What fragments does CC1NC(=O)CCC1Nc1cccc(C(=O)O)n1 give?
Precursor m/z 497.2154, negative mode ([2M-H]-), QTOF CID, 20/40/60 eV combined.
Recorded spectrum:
248.104 : 100 / 204.115 : 78 / 93.046 : 15 / 110.060 : 14 / 161.108 : 4
CCS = 279.0
